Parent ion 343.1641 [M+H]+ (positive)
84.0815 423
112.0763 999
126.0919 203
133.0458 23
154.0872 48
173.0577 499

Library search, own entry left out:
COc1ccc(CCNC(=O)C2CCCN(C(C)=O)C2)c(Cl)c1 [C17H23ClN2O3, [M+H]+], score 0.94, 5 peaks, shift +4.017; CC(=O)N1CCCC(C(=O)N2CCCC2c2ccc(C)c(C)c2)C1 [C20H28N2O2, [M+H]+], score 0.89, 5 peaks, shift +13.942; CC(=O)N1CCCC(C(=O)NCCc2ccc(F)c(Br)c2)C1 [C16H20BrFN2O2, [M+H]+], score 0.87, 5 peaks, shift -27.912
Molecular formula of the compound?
C17H21F3N2O2
Q: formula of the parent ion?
C17H22F3N2O2+
Determine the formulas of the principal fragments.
173.0577 C9H8F3+; 154.0872 C8H12NO2+; 126.0919 C7H12NO+; 112.0763 C6H10NO+; 84.0815 C5H10N+
The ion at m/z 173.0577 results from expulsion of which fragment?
C8H14N2O2
Enter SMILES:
CC(=O)N1CCCC(C(=O)NCc2ccc(C(F)(F)F)cc2C)C1
Which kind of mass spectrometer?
Bruker timsTOF Pro 2
Which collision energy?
40 eV
Collision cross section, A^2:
178.8
